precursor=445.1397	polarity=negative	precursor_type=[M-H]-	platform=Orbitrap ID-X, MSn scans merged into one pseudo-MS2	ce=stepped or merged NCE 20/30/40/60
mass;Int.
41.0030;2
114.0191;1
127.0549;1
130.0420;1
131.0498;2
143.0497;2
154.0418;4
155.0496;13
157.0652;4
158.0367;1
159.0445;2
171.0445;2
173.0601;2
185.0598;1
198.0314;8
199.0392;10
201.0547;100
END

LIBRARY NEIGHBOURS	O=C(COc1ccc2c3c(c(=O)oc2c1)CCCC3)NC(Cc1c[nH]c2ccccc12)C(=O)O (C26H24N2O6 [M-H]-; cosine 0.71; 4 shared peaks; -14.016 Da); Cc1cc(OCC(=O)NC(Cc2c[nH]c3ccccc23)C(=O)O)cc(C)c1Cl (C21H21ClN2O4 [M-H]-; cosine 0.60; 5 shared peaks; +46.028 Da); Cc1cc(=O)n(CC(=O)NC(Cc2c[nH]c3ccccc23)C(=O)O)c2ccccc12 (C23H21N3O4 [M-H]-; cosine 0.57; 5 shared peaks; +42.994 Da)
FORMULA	C25H22N2O6
PRECURSOR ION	C25H21N2O6-
FRAGMENTS	201.0547 C12H9O3-; 199.0392 C12H7O3-; 155.0496 C11H7O-
GROUPS	carboxylic acid, amide, benzene ring, indole
SMILES	O=C(COc1ccc2c3c(c(=O)oc2c1)CCC3)NC(Cc1c[nH]c2ccccc12)C(=O)O
